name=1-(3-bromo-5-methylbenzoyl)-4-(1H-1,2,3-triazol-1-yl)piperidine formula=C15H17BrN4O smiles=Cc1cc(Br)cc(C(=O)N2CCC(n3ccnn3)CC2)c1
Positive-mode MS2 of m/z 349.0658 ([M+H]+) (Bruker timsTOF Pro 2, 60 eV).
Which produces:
89.0391 ... 18 [C7H5+] / 90.0466 ... 42 [C7H6+] / 168.9651 ... 100 [C7H6Br+] / 196.9608 ... 34 [C8H6BrO+]
Ion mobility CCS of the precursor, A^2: 174.7
